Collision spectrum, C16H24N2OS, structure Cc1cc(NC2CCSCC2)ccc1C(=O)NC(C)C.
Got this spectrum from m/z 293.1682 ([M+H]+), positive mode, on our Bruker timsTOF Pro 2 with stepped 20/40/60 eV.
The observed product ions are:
**big peaks** 101.0421; 234.0952; 293.1685
**mid-size peaks** 106.0652; 108.0810; 134.0605; 193.1342
